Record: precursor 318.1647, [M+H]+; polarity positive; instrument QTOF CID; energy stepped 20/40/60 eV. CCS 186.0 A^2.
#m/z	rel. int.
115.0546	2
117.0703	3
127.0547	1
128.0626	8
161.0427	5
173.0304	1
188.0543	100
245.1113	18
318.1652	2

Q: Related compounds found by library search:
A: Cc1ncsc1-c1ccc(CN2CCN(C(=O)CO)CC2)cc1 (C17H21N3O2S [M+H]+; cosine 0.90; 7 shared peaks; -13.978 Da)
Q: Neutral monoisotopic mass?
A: 317.1562
Q: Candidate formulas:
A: C14H24FN3O2S (+0.3 ppm), C17H23N3OS (+3.9 ppm), C13H23N3O6 (-4.0 ppm), C14H21F2N3O3 (+7.3 ppm), C11H26Cl2FN5 (+7.9 ppm); 29 CHNOPSFCl formulas within 10 ppm
Q: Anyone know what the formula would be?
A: C17H23N3OS
Q: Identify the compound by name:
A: N,N,2-trimethyl-2-({[4-(4-methyl-1,3-thiazol-5-yl)phenyl]methyl}amino)propanamide
Q: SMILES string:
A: N(C)(C)C(=O)C(C)(C)NCc1ccc(-c2scnc2C)cc1
